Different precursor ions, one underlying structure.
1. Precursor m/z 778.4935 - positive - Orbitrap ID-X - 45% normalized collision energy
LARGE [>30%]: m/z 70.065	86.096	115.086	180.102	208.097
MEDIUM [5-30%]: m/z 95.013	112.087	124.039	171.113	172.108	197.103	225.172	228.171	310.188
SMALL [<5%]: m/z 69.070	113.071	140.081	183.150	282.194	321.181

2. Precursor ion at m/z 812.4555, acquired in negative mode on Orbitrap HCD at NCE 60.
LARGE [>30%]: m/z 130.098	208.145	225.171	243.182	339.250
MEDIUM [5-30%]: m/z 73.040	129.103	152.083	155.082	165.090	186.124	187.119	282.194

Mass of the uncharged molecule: 777.4862 from 778.4935 as [M+H]+; 777.4861 from 812.4555 as [M+Cl]-.
Formula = C36H63N11O8
Fragments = from the [M+H]+ precursor, 208.097 C11H14NO3+; 180.102 C10H14NO2+; 115.086 C5H11N2O+; 86.096 C5H12N+; 70.065 C4H8N+
Smiles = CCC(C)C(NC(=O)C(CC(C)C)NC(=O)c1ccco1)C(=O)NCC(=O)NC(CCCN=C(N)N)C(=O)NC(CC(C)C)C(=O)NC(CCCN)C(N)=O
Name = 2-furoyl-LIGRLO-amide
